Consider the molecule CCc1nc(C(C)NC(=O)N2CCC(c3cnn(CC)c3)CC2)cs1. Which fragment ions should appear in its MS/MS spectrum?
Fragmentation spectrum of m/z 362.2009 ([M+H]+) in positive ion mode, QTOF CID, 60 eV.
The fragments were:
80.0502 2
81.0456 5
84.0816 5
85.0113 31
109.0768 14
121.0765 3
125.0299 24
135.0924 3
140.0534 100
